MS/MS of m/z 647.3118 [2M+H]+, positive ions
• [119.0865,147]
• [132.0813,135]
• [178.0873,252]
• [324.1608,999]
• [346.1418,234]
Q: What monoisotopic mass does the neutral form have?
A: 323.1521
Q: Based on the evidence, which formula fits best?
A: C20H21NO3
Q: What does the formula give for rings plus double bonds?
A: 11
Q: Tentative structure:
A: c1cc(C)cc(CC(=O)N2CCC(C(=O)O)c3ccccc32)c1C
Q: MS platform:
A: Bruker timsTOF Pro 2
Q: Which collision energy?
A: 20/40/60 eV combined
Q: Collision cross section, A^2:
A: 238.8
